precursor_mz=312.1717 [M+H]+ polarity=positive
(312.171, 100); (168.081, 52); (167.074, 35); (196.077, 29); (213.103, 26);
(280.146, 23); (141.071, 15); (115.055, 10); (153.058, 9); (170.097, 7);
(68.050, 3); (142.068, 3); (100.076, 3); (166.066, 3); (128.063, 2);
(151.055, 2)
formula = C18H21N3O2
smiles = C1(NC(=O)c2cncc(-c3cccc(C)c3)c2)CNCC1OC
name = N-(4-methoxypyrrolidin-3-yl)-5-(3-methylphenyl)pyridine-3-carboxamide
instrument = Bruker timsTOF Pro 2
collision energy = stepped 20/40/60 eV
ccs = 187.8
